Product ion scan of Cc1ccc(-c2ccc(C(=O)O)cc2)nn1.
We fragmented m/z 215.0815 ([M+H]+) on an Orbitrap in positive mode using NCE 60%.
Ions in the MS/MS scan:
169.076 100
65.038 47
68.049 23
95.049 22
115.054 20
156.068 16
77.038 16
155.060 15
130.065 14
144.081 14
143.073 12
170.084 12
